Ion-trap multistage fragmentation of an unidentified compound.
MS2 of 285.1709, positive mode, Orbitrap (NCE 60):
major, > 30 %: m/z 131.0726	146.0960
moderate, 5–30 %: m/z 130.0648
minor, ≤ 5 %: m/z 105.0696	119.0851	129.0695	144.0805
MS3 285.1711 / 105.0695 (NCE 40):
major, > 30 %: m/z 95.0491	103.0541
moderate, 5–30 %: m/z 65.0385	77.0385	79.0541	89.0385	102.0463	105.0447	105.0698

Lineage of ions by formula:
C16H21N4O+, minus C8H12N4O gives C8H9+
Name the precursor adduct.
[M+H]+
Suggest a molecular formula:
C16H20N4O
Deduced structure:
Cc1ccc2c(c1)N(Cc1nnc3n1CCOCC3)CC2
